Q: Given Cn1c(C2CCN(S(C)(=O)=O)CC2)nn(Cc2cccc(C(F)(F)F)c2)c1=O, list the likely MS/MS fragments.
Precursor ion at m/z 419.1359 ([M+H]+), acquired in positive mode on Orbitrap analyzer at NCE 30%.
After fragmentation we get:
80.0496:3 81.0573:3 141.0510:9 158.0271:11 159.0416:100 179.0924:2 259.0849:2 280.1330:3 281.1405:4 300.1383:40 315.1242:3 320.1441:14 359.1165:4 377.1275:6 379.1232:9 399.1296:18 419.1356:18
